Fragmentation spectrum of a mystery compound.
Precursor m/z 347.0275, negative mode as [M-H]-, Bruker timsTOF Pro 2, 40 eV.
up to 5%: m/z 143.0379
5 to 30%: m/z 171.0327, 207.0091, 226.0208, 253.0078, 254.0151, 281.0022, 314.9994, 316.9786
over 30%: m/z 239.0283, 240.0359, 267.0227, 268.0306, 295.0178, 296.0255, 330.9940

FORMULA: C16H13ClN2O3S
SMILES: COc1cc(C=C(C)c2nc3sccc3c(=O)[nH]2)cc(Cl)c1O
NAME: 2-[1-(3-chloro-4-hydroxy-5-methoxyphenyl)prop-1-en-2-yl]-3H,4H-thieno[2,3-d]pyrimidin-4-one
